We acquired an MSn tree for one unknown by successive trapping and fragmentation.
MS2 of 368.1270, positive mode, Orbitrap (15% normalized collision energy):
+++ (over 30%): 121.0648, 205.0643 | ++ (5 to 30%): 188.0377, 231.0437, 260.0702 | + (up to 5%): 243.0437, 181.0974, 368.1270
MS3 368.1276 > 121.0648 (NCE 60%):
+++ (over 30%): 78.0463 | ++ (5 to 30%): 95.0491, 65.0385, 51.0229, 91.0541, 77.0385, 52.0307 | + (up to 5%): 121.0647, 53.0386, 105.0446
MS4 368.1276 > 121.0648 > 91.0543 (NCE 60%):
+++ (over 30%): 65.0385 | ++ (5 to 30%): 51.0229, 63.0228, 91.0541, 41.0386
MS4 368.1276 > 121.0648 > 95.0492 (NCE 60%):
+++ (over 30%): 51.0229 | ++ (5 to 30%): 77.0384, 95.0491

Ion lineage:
C16H22N3O5S+ -(C8H13N3O4S)-> C8H9O+ -(CH2O)-> C7H7+
C16H22N3O5S+ -(C8H13N3O4S)-> C8H9O+ -(C2H2)-> C6H7O+
What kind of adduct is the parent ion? [M+H]+
Top-ranked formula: C16H21N3O5S
Identify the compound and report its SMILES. COc1ccc(CNC(=O)N2CC3(C2)C(C(N)=O)CCS3(=O)=O)cc1
Chemical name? N2-[(4-methoxyphenyl)methyl]-5,5-dioxo-5lambda6-thia-2-azaspiro[3.4]octane-2,8-dicarboxamide
